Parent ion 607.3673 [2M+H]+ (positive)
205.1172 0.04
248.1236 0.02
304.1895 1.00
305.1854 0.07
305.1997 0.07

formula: C14H21N7O
fragments: 304.1895 C14H22N7O+
smiles: CC(C)(C)NC(=O)N1CCN(c2ccc3nncn3n2)CC1
instrument: Bruker timsTOF Pro 2
collision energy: 40 eV
ccs: 282.8
